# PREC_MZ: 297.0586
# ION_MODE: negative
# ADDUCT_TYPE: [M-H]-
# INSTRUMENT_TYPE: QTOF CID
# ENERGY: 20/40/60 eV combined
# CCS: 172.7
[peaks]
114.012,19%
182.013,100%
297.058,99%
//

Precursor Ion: C12H14ClN4OS-
Formula: C12H15ClN4OS
Groups: amide; aryl chloride
Smiles: CC(C)Cc1nnc(NC(=O)c2cc(Cl)cn2C)s1
